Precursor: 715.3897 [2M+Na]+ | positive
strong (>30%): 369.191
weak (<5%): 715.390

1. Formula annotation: C18H26N4O3
2. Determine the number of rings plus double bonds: 8
3. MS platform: Bruker timsTOF Pro 2
4. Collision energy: 20 eV
5. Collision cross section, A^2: 250.0
